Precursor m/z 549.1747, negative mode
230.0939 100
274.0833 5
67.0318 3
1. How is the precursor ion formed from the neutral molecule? [2M-H]-
2. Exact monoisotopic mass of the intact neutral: 275.0906
3. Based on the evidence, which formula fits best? C13H13N3O4
4. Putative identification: 2-methoxy-5-{[(1H-pyrazol-4-yl)formamido]methyl}benzoic acid
5. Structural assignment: COc1ccc(CNC(=O)c2cn[nH]c2)cc1C(=O)O
6. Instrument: Bruker timsTOF Pro 2
7. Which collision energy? 40 eV
8. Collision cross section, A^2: 217.2
